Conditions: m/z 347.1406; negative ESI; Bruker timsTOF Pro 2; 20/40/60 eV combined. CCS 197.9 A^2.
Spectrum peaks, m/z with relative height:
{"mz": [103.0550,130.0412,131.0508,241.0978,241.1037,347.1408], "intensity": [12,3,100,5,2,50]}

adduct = [M-H]-
neutral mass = 348.1474
precursor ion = C21H19N2O3-
fragments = 241.0978 C14H13N2O2-, 131.0508 C9H7O-, 103.0550 C8H7-
formula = C21H20N2O3
rdbe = 13
groups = amide, lactam, benzene ring
smiles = O=C(NCc1ccc(N2CCCC2=O)cc1)C1=Cc2ccccc2OC1
